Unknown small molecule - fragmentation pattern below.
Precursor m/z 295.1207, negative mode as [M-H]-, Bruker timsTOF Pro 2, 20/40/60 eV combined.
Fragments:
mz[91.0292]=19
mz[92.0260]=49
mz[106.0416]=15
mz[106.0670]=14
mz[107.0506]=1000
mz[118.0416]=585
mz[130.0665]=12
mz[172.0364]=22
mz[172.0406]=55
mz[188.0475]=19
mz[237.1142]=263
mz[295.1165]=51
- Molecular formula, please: C16H16N4O2
- Give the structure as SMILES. Cc1cccc(OCC(=O)NCc2nnc3ccccn23)c1
- Proper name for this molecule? 2-(3-methylphenoxy)-N-({[1,2,4]triazolo[4,3-a]pyridin-3-yl}methyl)acetamide
